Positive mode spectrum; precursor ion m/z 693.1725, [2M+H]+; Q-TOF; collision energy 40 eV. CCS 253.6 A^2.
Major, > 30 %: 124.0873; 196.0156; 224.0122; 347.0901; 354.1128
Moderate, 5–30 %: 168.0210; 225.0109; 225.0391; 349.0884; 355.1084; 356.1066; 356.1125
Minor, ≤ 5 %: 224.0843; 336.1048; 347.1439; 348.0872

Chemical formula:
C16H15ClN4O3
Canonical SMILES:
O=C(CN1C(=O)COc2ccc(Cl)cc21)N1CCc2cn[nH]c2C1
